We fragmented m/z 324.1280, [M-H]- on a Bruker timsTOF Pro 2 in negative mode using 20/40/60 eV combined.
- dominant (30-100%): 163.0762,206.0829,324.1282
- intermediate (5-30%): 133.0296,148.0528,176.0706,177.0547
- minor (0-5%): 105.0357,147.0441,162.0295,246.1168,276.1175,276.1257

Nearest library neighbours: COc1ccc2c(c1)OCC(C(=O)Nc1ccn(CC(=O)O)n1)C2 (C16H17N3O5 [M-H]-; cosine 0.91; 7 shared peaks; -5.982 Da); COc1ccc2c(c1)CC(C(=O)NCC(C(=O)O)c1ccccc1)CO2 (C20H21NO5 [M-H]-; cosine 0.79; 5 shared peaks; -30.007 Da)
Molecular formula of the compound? C16H23NO4S
Precursor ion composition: C16H22NO4S-
Peak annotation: 206.0829 C11H12NO3-, 163.0762 C10H11O2-, 133.0296 C8H5O2-
Structure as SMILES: c1cc(OC)cc2c1CC(C(=O)NC(CCO)CSC)CO2
